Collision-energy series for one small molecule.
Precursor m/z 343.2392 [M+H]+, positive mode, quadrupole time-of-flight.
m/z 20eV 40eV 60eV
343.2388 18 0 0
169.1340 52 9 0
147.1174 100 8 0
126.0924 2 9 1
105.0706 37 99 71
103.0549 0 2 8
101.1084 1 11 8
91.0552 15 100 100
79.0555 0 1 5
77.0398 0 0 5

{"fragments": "169.1340 C9H17N2O+, 147.1174 C11H15+, 101.1084 C5H13N2+", "formula": "C21H30N2O2", "smiles": "CCC(CC)(C(=O)N1CCCN(C(=O)C2CC2)CC1)c1ccccc1"}
